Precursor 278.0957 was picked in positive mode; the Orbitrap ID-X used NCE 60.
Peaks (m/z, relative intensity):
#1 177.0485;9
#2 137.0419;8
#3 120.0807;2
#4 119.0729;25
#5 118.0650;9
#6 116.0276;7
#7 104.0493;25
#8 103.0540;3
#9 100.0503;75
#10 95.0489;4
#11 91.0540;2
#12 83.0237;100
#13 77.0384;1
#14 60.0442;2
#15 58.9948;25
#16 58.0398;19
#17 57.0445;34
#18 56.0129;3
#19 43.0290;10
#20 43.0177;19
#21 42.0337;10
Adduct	[M+H]+
Neutral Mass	277.0885
Precursor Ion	C13H16N3O2S+
Formula	C13H15N3O2S
Class	Benzenoids / Benzene and substituted derivatives
Groups	amide, thioether, benzene ring
Smiles	N1=C(NC(C)=O)SC(C)(c2ccccc2)N1C(C)=O
